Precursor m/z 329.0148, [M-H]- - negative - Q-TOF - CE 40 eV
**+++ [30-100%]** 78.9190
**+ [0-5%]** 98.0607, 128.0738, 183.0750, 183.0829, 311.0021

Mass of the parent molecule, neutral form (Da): 330.0215. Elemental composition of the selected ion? C12H14BrN2O4-. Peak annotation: 78.9190 Br-. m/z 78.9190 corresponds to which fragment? Br-. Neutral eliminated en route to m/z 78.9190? C12H14N2O4. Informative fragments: 78.9190 = bromide. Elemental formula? C12H15BrN2O4. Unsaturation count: 6. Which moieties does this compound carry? amide, furan, aryl bromide. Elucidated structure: NC(=O)C1(CNC(=O)c2ccc(Br)o2)CCOCC1. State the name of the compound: 4-{[(5-bromofuran-2-yl)formamido]methyl}oxane-4-carboxamide.
